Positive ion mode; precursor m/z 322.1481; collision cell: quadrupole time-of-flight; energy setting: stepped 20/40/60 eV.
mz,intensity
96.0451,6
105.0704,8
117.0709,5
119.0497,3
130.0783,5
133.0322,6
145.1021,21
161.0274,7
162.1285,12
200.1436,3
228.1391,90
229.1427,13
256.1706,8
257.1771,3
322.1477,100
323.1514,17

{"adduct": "[M+H]+", "formula": "C17H23NO3S", "smiles": "O=C(CC1CCS(=O)(=O)C1)N1CCC(c2ccccc2C)C1"}
